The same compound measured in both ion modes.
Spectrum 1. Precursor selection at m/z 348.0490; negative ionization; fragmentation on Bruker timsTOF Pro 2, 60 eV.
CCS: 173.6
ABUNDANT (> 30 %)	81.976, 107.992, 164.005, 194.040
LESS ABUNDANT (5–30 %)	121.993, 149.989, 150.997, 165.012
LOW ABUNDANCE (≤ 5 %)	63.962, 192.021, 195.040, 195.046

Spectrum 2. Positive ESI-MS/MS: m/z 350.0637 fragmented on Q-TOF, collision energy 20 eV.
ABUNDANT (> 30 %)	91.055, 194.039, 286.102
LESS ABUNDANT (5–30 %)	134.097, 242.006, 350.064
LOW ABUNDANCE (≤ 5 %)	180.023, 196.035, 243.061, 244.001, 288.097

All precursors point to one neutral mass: 349.0563 from 348.0490 as [M-H]-; 349.0564 from 350.0637 as [M+H]+.
Top-ranked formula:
C15H15N3O3S2
Which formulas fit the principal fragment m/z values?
from the [M-H]- precursor, 194.040 C8H8N3OS-, 165.012 C7H5N2OS-, 164.005 C7H4N2OS-, 150.997 C6H3N2OS-, 149.989 C6H2N2OS-
What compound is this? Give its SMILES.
CN(Cc1nc2ccsc2c(=O)[nH]1)S(=O)(=O)Cc1ccccc1
What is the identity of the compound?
N-methyl-N-({4-oxo-3H,4H-thieno[3,2-d]pyrimidin-2-yl}methyl)-1-phenylmethanesulfonamide
